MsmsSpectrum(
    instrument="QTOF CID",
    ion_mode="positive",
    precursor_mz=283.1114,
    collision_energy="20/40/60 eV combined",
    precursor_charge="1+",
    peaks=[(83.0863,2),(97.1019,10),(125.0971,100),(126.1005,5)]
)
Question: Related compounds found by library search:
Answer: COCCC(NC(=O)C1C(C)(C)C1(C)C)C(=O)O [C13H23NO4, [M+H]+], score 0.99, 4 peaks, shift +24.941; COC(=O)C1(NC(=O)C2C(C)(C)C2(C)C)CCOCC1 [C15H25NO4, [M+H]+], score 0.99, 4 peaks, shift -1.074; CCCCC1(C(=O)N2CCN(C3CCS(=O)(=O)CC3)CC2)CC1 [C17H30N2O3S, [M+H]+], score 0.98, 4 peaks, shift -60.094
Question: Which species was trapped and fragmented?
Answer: [M+H]+
Question: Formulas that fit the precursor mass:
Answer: C13H18N2O3S (+1.1 ppm), C21H14O (-1.2 ppm), C12H20ClFO4 (+2.5 ppm), C10H20Cl2N4O (+9.6 ppm); 32 CHNOPSFCl formulas within 10 ppm
Question: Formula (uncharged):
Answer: C13H18N2O3S
Question: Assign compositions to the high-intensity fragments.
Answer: 125.0971 C8H13O+; 97.1019 C7H13+
Question: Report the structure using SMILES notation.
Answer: CC1(C)C(C(=O)NCc2nc(C(=O)O)cs2)C1(C)C
